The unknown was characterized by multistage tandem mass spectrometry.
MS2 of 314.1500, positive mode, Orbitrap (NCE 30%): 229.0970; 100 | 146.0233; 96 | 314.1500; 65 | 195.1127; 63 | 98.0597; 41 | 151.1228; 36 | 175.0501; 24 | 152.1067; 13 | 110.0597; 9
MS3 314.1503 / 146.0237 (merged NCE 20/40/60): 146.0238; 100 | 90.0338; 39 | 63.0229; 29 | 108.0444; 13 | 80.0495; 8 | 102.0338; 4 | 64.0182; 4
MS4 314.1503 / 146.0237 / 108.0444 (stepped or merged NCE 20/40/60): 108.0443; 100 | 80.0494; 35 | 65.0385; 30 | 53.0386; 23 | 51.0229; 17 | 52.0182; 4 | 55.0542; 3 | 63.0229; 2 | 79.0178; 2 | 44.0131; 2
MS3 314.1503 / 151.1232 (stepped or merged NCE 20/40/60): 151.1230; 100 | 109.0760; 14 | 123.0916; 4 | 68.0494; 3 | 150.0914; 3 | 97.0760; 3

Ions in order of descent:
C17H20N3O3+, minus C9H16N2O gives C8H4NO2+
C17H20N3O3+, minus C8H5NO3 gives C9H15N2+
{"adduct": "[M+H]+", "formula": "C17H19N3O3", "smiles": "O=C(c1cc2ncccc2o1)N1CCCC(N2CCCC2=O)C1"}
